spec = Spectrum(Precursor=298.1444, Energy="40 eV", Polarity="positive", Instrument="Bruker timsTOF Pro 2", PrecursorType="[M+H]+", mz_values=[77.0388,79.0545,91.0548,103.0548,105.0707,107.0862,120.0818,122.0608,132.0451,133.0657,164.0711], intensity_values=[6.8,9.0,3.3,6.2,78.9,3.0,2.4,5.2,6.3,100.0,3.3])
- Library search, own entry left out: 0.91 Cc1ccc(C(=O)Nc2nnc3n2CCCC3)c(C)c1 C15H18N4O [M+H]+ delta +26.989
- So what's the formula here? C18H19NO3
- Hydrogen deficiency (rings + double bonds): 10
- Structure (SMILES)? COC(=O)Cc1ccc(NC(=O)c2cc(C)cc(C)c2)cc1
- What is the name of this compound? methyl 2-[4-(3,5-dimethylbenzamido)phenyl]acetate
